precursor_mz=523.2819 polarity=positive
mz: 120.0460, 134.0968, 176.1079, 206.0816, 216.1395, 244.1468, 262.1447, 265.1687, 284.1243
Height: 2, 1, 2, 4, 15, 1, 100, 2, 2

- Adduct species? [2M+H]+
- What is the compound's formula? C15H19NO3
- Index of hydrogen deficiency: 7
- Can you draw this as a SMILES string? C1(C)CC1C(=O)Nc1ccc(C(C)(C)C(=O)O)cc1
- Annotated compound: 2-methyl-2-[4-(2-methylcyclopropaneamido)phenyl]propanoic acid
- Instrument: Bruker timsTOF Pro 2
- Energy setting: 40 eV
- Collision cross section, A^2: 222.1
